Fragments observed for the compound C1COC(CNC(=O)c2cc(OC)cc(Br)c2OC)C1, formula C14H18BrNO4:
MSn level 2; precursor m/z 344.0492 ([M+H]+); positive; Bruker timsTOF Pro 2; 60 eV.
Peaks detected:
"Product m/z","intensity [%]"
"77.0385","22"
"78.0462","94"
"108.0571","37"
"128.9334","20"
"154.9495","57"
"156.9287","63"
"169.9364","47"
"184.9239","100"
"199.9473","94"
"212.9178","25"
"227.9415","31"
"242.9660","31"
Collision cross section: 171.5
